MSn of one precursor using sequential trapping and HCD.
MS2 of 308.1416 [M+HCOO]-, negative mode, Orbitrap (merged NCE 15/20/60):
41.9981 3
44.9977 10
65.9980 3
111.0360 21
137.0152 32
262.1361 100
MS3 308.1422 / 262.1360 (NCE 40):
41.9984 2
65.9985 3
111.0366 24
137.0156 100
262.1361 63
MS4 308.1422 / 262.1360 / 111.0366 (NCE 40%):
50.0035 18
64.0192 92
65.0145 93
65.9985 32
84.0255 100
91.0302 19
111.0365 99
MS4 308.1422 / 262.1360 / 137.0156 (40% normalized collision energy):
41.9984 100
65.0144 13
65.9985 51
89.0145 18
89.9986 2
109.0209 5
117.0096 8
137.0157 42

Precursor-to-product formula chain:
C15H19FN3O3-, minus CH2O2 gives C14H17FN3O-, minus C9H13NO gives C5H4FN2-
C15H19FN3O3-, minus CH2O2 gives C14H17FN3O-, minus C8H15N gives C6H2FN2O-
Molecular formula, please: C14H18FN3O. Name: N-(6-fluoropyridin-3-yl)-3-azabicyclo[3.3.1]nonane-3-carboxamide. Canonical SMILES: O=C(Nc1ccc(F)nc1)N1CC2CCCC(C2)C1.
